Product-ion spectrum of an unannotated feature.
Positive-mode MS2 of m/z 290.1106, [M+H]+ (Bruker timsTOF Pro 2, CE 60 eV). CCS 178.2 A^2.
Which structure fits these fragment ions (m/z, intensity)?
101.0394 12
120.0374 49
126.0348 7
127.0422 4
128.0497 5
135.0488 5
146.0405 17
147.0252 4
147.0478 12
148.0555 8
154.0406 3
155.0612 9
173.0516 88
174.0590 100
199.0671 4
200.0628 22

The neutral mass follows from [M+H]+ as 290.1106 - 1.0073 = 289.1033 Da.
The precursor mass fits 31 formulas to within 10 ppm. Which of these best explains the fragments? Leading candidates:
C17H17ClFN -0.1 ppm, 100%
C15H13F2N3O +2.3 ppm, 100%
C15H16FN3S -5.4 ppm, 100%
C18H12FN3 +6.2 ppm, 99%
C15H13F2N3O and C17H17ClFN explain the fragments about equally well. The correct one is C15H13F2N3O (+2.3 ppm, RDBE 10).
Annotated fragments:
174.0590 C10H7FN2+, loss of C5H7FNO
101.0394 C5H6FO+, loss of C10H8FN3
In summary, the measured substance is O=C(NCC1(F)CC1)c1ccc(-c2cncnc2)cc1F, of composition C15H13F2N3O.
